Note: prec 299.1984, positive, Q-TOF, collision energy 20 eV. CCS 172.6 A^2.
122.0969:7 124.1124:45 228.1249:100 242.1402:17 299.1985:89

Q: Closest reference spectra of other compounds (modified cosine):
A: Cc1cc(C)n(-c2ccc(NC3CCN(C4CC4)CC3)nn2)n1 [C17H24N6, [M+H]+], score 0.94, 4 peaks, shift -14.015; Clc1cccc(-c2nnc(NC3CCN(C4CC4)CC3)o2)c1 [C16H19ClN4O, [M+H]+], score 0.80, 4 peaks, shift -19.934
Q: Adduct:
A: [M+H]+
Q: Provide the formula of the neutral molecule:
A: C16H22N6
Q: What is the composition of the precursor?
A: C16H23N6+
Q: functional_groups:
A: tertiary amine; piperidine; pyrazole
Q: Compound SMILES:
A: Cc1ccn(-c2ccc(NC3CCN(C4CC4)CC3)nn2)n1
